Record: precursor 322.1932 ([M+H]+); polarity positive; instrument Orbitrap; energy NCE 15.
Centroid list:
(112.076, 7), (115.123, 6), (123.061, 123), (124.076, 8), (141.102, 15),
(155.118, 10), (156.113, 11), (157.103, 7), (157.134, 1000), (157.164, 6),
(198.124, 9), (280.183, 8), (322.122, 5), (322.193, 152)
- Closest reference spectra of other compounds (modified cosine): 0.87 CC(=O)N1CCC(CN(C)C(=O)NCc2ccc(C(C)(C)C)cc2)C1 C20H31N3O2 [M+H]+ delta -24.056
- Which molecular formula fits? C17H24FN3O2
- Precursor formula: C17H25FN3O2+
- Product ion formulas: 157.134 C8H17N2O+, 123.061 C8H8F+
- SMILES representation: CC(=O)N1CCC(CN(C)C(=O)NCc2ccc(F)c(C)c2)C1
